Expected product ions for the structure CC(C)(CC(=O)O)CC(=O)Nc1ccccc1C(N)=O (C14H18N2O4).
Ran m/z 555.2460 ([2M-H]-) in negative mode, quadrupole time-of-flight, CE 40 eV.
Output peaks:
117.0455|59; 135.0557|47
141.0555|131; 215.1222|78
259.1083|1000; 277.1175|815
